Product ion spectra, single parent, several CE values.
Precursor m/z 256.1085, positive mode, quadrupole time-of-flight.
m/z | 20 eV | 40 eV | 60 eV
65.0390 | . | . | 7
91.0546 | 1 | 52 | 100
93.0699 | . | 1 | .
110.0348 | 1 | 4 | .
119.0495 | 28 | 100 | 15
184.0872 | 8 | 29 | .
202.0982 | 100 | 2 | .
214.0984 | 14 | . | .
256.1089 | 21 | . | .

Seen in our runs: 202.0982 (C11H12N3O+) tops the low-energy scan, 91.0546 (C7H7+) tops the high-energy scan.
Q: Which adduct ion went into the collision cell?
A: [M+H-NH3]+
Q: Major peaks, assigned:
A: 214.0984 C12H12N3O+, 202.0982 C11H12N3O+, 184.0872 C11H10N3+, 119.0495 C8H7O+, 91.0546 C7H7+
Q: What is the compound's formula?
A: C14H16N4O2
Q: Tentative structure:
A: Cc1ccc(C(=O)Nc2ccn(CCC(N)=O)n2)cc1
